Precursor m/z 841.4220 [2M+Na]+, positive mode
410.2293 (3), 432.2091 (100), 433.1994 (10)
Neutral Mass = 409.2177
Formula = C21H29F2N3O3
Instrument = Bruker timsTOF Pro 2
Collision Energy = 40 eV
